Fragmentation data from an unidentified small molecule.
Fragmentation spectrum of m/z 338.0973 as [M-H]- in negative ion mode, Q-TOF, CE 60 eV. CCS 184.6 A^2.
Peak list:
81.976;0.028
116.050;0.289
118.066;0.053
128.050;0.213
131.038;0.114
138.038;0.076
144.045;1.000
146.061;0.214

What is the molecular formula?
C18H17N3O2S
Give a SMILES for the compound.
CCc1c(C)sc(NC(=O)C2CC(=O)Nc3ccccc32)c1C#N
